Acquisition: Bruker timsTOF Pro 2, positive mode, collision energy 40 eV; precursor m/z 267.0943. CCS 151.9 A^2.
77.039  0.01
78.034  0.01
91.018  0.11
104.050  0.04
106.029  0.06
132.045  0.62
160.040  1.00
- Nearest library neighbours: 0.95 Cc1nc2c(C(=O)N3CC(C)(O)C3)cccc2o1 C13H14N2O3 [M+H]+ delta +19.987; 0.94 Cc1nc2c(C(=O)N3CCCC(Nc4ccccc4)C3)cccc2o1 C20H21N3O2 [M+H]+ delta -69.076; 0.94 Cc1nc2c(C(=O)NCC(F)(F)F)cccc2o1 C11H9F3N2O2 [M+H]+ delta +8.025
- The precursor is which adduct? [M+H]+
- State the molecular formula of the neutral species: C13H12F2N2O2
- Precursor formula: C13H13F2N2O2+
- Main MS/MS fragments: 160.040 C9H6NO2+; 104.050 C4H7FNO+
- Anyone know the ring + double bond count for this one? 8
- Proposed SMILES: Cc1nc2c(C(=O)N3CC(F)C(F)C3)cccc2o1
